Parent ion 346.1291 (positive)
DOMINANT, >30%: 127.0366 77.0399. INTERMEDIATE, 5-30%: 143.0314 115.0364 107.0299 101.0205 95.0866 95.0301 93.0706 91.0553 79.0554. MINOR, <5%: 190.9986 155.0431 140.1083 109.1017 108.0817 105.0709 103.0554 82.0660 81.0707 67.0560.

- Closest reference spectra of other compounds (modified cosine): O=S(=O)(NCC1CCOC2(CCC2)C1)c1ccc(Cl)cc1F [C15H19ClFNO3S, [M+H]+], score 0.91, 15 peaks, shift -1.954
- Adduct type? [M+H]+
- Formula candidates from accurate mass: C16H21F2NO3S (+2.3 ppm), C10H22F2N5O2PS (+5.3 ppm), C9H18F3N7O2S (+6.8 ppm), C11H20ClN9S (-9.5 ppm), C12H23ClF2N3O2P (+9.8 ppm); 65 CHNOPSFCl formulas within 10 ppm
- Anyone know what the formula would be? C16H21F2NO3S
- What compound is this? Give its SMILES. c1(F)cc(F)c(C)cc1S(=O)(=O)NCC1CCOC2(CCC2)C1
- Which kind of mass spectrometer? Bruker timsTOF Pro 2
- Which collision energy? 60 eV
- CCS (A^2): 170.2
